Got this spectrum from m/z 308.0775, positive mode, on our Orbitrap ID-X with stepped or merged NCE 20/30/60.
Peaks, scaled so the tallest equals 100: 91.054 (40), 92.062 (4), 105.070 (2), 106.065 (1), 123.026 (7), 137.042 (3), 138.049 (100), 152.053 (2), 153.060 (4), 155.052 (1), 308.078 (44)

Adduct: [M+H]+
Formula: C15H17NO2S2
Smiles: Cc1ccc(S(C)=NS(=O)(=O)c2ccc(C)cc2)cc1
